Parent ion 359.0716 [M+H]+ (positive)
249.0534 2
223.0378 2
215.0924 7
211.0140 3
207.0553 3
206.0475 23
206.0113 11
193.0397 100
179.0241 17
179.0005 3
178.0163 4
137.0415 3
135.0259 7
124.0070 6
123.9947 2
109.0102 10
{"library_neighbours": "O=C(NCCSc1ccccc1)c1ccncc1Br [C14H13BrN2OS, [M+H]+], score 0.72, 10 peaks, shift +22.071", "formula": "C17H15ClN4OS", "groups": "amide, thioether, benzene ring, aryl chloride", "smiles": "O=C(NCCSc1ccccc1)c1cc(-n2cnnc2)ccc1Cl", "instrument": "Orbitrap ID-X", "collision_energy": "NCE 60"}
